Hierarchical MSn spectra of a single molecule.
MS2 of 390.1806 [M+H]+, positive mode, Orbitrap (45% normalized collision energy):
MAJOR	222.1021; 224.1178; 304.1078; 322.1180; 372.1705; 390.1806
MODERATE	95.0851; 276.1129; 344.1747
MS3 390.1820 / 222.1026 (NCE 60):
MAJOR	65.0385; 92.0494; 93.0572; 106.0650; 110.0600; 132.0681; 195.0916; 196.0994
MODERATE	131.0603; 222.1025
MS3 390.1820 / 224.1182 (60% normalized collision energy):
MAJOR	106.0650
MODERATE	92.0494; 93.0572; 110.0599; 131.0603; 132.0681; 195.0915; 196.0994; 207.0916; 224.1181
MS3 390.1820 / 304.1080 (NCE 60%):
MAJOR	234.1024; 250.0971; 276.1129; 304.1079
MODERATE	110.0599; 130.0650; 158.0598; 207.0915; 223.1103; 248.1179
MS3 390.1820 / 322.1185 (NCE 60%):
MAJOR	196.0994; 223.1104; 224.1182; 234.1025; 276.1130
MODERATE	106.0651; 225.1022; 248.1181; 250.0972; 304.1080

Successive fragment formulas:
C23H24N3O3+, minus C9H12O3 gives C14H12N3+
C23H24N3O3+, minus C9H10O3 gives C14H14N3+
C23H24N3O3+, minus C5H10O gives C18H14N3O2+
C23H24N3O3+, minus C5H8 gives C18H16N3O3+
{"formula": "C23H23N3O3", "smiles": "CC1=CCC(C(=O)O)C(C(=O)Nc2ccc(-c3cn4cccc(C)c4n3)cc2)C1"}
